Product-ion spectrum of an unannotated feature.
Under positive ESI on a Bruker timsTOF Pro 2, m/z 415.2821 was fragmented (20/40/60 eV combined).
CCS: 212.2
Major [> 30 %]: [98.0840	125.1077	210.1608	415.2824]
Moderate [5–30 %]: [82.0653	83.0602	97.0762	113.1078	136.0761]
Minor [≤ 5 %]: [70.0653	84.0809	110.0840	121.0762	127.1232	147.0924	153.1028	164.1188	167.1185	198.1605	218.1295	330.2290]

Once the [M+H]+ adduct is accounted for, M = 415.2821 - 1.0073 = 414.2748 Da.
formula_candidates=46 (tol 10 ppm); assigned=C22H34N6O2; error=+1.2 ppm; rdbe=9
How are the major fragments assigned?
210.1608 C11H20N3O+, loss of C11H15N3O
125.1077 C7H13N2+, loss of C15H22N4O2
113.1078 C6H13N2+, loss of C16H22N4O2
98.0840 C5H10N2+, loss of C17H25N4O2
97.0762 C5H9N2+, loss of C17H26N4O2
Substructures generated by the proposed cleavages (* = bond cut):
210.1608 *CN1CCN(C(C)C(=O)NC2CC2)CC1
125.1077 *CN1CCN(C(*)C)CC1
98.0840 *CN1CCN(*)CC1
97.0762 *CN1CCN(*)CC1
Confirmed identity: N-cyclopropyl-2-(4-{3-oxo-3-[4-(pyridin-2-yl)piperazin-1-yl]propyl}piperazin-1-yl)propanamide, C22H34N6O2, CC(C(=O)NC1CC1)N1CCN(CCC(=O)N2CCN(c3ccccn3)CC2)CC1
